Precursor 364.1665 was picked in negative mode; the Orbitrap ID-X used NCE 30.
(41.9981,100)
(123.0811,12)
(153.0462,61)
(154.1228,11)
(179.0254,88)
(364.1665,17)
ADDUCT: [M-H]-
NEUTRAL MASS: 365.1751
CANDIDATE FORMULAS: C9H23F4N9S (+1.2 ppm), C14H23N9OS (-2.3 ppm), C14H29ClN5O2P (-2.6 ppm), C18H24FN3O4 (-3.6 ppm), C19H28NO4P (-5.0 ppm); 28 CHNOPSFCl formulas within 5 ppm
FORMULA: C18H24FN3O4
FRAGMENTS: 123.0811 C8H11O-, 41.9981 CNO-
RDBE: 8
SMILES: NC(=O)c1cc(NC(=O)N2CCOCC2C2CCCCC2O)ccc1F
